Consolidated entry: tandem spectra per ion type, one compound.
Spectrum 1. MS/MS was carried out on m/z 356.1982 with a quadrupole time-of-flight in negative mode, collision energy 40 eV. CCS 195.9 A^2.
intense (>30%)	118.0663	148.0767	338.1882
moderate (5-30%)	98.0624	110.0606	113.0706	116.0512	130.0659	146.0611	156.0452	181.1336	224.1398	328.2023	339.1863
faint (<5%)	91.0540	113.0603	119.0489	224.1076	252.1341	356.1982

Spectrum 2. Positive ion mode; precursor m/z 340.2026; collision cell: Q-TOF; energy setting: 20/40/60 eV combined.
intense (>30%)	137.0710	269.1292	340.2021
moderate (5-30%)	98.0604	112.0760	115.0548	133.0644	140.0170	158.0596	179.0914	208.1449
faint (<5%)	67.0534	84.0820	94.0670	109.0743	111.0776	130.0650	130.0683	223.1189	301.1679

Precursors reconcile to 357.2055 from 356.1982 as [M-H]-; 357.2059 from 340.2026 as [M+H-H2O]+.
{"formula": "C20H27N3O3", "fragments": "from the [M+H-H2O]+ precursor, 269.1292 C16H17N2O2+; 158.0596 C10H8NO+; 137.0710 C7H9N2O+; 115.0548 C9H7+; 98.0604 C5H8NO+", "smiles": "O=C(NC1c2ccccc2CC1O)C1CCN(C(=O)N2CCCC2)CC1"}
